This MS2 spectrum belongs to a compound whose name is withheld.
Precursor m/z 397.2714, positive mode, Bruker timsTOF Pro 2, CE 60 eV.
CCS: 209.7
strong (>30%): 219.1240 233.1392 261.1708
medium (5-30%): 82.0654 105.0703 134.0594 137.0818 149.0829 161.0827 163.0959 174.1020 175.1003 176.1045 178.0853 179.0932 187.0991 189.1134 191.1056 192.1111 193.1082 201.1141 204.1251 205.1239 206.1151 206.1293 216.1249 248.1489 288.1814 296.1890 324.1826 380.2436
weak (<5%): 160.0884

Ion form [M+H]+; neutral M computed as 397.2714 - 1.0073 = 396.2641.
Mass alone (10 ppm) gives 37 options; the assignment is C22H32N6O, error +0.9 ppm, RDBE 10.
Main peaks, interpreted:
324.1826 C18H22N5O+, loss of C4H11N
261.1708 C14H21N4O+, loss of C8H12N2
233.1392 C12H17N4O+, loss of C10H16N2
219.1240 C11H15N4O+, loss of C11H18N2
204.1251 C10H14N5+, loss of C12H19NO
149.0829 C7H9N4+, loss of C15H24N2O
105.0703 C8H9+, loss of C14H24N6O
Bond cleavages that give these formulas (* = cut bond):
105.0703 *CCc1ccccc1
Structure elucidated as COC1CC(CN)N(c2cc(N3CCN(CCc4ccccc4)CC3)ncn2)C1; its formula is C22H32N6O.
